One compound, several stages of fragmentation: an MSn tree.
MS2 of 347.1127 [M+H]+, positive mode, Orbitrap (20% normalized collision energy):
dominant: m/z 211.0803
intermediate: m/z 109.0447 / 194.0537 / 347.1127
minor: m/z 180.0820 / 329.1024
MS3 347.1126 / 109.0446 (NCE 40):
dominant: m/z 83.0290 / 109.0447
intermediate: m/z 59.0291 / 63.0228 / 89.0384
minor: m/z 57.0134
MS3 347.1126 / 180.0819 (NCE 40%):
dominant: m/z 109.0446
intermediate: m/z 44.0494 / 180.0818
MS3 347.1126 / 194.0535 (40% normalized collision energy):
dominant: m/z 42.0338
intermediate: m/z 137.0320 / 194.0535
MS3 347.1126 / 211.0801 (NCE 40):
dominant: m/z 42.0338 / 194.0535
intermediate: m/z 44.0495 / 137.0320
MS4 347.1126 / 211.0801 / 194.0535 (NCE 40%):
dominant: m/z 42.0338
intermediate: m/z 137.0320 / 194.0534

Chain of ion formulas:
C14H15F4N4O2+, minus C7H9F3N4O2 gives C7H6F+
C14H15F4N4O2+, minus C4H4F3N3O gives C10H11FNO+
C14H15F4N4O2+, minus C8H8FNO gives C6H7F3N3O+
C14H15F4N4O2+, minus C8H5FO gives C6H10F3N4O+, minus H3N gives C6H7F3N3O+
FORMULA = C14H14F4N4O2
SMILES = Cn1c(C(F)(F)F)nn(CCNC(=O)Cc2ccc(F)cc2)c1=O
